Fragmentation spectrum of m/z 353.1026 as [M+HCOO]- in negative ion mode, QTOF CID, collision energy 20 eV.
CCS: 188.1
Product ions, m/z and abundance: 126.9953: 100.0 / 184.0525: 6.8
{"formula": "C14H17ClN4O2", "smiles": "c1(OC(C)CNC(=O)Nc2cnn(C)c2)cccc(Cl)c1"}
